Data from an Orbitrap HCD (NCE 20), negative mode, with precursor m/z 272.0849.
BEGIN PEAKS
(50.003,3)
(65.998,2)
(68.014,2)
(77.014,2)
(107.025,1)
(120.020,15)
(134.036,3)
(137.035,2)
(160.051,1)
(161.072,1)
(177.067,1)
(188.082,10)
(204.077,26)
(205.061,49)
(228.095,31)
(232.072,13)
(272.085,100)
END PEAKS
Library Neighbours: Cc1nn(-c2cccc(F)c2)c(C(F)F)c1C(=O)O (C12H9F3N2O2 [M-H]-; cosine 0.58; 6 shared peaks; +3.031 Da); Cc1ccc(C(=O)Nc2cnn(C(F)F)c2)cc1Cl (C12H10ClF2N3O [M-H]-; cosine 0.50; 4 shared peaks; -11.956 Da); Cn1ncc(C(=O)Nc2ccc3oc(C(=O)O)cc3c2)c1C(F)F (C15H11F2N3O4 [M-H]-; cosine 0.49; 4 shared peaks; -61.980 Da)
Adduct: [M-H]-
Candidate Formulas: C16H16ClNO (+0.5 ppm), C11H13F2N3O3 (-1.2 ppm), C13H17ClFNO2 (-3.7 ppm); 12 CHNOPSFCl formulas within 5 ppm
Formula: C11H13F2N3O3
Precursor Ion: C11H12F2N3O3-
Fragments: 232.072 C11H10N3O3-, 228.095 C10H12F2N3O-, 205.061 C10H9N2O3-, 204.077 C10H10N3O2-, 120.020 C5H2N3O-
Neutral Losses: CO2 (carbon dioxide) to 228.095
Smiles: O=C(O)C1CCCN(C(=O)c2cnn(C(F)F)c2)C1
